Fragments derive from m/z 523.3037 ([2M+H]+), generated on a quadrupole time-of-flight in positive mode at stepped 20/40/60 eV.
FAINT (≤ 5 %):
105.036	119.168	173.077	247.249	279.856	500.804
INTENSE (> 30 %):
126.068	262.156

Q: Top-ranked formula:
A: C14H19N3O2
Q: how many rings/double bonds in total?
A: 7
Q: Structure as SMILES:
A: Cn1ccc(NC(=O)CC2CC3CCC2C3)nc1=O
Q: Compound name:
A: 2-{bicyclo[2.2.1]heptan-2-yl}-N-(1-methyl-2-oxo-1,2-dihydropyrimidin-4-yl)acetamide
